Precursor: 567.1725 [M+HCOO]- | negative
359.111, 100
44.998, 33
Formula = C25H30O12
Class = Phenylpropanoids and polyketides / Tannins
Groups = ester; alcohol; methoxy; glycoside; benzene ring
Smiles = COC(=O)c1c(C)cc(OC(=O)c2c(C)cc(OC)cc2OC)cc1OC1OC(CO)C(O)C(O)C1O
Instrument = Orbitrap ID-X
Collision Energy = NCE 20
